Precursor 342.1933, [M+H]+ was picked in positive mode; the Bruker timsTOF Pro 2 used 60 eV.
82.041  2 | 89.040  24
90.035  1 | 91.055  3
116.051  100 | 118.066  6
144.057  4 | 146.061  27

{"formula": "C18H23N5O2", "fragments": "146.061 C9H8NO+, 116.051 C8H6N+, 89.040 C7H5+", "diagnostic_ions": "91.055 = benzyl/tropylium", "smiles": "COCc1n[nH]c(C2CCCCN2Cc2cc(C#N)ccc2OC)n1", "name": "4-methoxy-3-({2-[3-(methoxymethyl)-1H-1,2,4-triazol-5-yl]piperidin-1-yl}methyl)benzonitrile"}
